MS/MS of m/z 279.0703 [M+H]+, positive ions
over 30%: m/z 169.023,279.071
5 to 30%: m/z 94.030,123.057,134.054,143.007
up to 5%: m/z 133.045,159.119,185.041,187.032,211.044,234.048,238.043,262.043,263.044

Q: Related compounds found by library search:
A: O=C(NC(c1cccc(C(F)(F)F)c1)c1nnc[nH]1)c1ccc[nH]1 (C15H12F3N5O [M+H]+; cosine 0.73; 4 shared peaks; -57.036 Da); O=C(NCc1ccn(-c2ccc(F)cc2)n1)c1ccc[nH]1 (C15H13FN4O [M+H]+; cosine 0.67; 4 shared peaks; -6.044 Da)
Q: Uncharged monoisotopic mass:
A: 278.0622
Q: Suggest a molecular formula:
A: C14H12ClFN2O
Q: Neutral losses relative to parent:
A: H3N (ammonia) to 262.043
Q: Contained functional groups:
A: amide, nitrile, benzene ring, aryl fluoride, aryl chloride
Q: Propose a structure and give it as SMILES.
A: N#CC1(C(=O)NC2CC2c2ccc(Cl)c(F)c2)CC1
Q: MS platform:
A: Bruker timsTOF Pro 2
Q: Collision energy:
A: 20 eV
Q: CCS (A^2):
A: 165.0
